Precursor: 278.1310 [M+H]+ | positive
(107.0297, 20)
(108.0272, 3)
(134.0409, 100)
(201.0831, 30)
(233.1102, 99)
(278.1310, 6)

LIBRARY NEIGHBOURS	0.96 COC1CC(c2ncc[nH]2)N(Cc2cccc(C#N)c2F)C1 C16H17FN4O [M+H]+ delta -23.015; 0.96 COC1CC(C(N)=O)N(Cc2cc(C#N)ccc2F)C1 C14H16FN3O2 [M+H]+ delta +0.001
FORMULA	C14H16FN3O2
FRAGMENTS	233.1102 C13H14FN2O+; 201.0831 C12H10FN2+; 134.0409 C8H5FN+; 107.0297 C7H4F+
RDBE	8
SMILES	COC1CC(C(N)=O)N(Cc2ccc(C#N)cc2F)C1
INSTRUMENT	Bruker timsTOF Pro 2
COLLISION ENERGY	stepped 20/40/60 eV
